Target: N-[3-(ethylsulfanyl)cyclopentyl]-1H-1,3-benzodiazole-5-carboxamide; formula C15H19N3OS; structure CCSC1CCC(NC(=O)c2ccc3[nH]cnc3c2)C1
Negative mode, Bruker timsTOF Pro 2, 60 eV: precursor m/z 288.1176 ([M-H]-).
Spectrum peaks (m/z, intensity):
m/z 117.046 -- 100 C7H5N2-, 116.038 -- 100 C7H4N2-, 186.068 -- 26 C10H8N3O-, 142.041 -- 26 C8H4N3-, 115.031 -- 20 C7H3N2-, 160.052 -- 18 C8H6N3O-, 143.062 -- 11, 226.098 -- 9 C13H12N3O-, 224.083 -- 4, 184.052 -- 3 C10H6N3O-, 198.067 -- 3 C11H8N3O-, 130.054 -- 2, 144.033 -- 2 C8H4N2O-
CCS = 177.4
